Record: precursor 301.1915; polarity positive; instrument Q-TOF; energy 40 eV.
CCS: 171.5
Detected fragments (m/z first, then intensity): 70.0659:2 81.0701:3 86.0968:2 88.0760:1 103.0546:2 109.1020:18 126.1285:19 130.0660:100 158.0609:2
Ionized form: [M+H]+
Formula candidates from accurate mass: C18H24N2O2 (+1.5 ppm), C13H27F3N2S (-1.6 ppm), C15H25FN2O3 (-2.3 ppm), C13H25ClN6 (+4.3 ppm), C15H28N2O2S (-9.7 ppm); 17 CHNOPSFCl formulas within 10 ppm
Chemical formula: C18H24N2O2
Can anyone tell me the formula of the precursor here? C18H25N2O2+
Assign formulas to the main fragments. 130.0660 C9H8N+, 126.1285 C8H16N+, 109.1020 C8H13+, 81.0701 C6H9+
Which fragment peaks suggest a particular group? 130.0660 = indolylmethyl (quinolinium)
What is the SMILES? c1[nH]c2ccccc2c1CC(=O)NC1CC(C)(C)OC1(C)C
